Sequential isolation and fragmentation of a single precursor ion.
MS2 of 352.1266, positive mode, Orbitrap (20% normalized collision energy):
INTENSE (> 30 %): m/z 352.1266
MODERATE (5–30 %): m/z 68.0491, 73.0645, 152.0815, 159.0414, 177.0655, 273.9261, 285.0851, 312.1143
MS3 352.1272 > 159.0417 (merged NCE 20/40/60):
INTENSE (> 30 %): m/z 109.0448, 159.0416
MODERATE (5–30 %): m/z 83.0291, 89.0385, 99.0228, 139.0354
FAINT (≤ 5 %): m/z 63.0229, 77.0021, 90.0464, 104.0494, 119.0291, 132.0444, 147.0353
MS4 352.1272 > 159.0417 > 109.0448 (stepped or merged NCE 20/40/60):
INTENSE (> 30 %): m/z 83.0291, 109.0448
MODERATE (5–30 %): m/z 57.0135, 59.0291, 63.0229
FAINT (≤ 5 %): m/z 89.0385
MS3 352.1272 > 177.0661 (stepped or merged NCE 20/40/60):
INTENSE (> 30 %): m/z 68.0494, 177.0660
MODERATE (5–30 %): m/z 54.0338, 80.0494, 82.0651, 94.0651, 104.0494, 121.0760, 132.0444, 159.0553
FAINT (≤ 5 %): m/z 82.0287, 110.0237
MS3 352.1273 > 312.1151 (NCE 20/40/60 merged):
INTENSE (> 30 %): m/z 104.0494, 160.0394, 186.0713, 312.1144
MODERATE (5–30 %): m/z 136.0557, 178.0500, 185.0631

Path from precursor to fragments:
C17H17F3N3O2+ -(C9H11N3O2)-> C8H6F3+ -(CF2)-> C7H6F+
C17H17F3N3O2+ -(C8H8F3N)-> C9H9N2O2+
C17H17F3N3O2+ -(F2H2)-> C17H15FN3O2+
Note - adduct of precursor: [M+H]+. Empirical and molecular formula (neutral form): C17H16F3N3O2. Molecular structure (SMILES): C12CC(CN1)C2c1ocnc1C(=O)NCc1cccc(C(F)(F)F)c1.
